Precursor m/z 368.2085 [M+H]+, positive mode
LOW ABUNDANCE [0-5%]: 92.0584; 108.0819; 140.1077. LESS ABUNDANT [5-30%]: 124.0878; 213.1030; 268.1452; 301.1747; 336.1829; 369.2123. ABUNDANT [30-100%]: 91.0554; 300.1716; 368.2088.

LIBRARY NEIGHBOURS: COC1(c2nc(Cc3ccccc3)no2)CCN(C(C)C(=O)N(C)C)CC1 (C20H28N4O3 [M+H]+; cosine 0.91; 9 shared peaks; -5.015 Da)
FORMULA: C20H25N5O2
PRECURSOR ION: C20H26N5O2+
RDBE: 11
SMILES: n1c(Cc2ccccc2)noc1C1(OC)CCN(CCn2cccn2)CC1
INSTRUMENT: Bruker timsTOF Pro 2
COLLISION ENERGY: 20/40/60 eV combined
CCS: 194.8
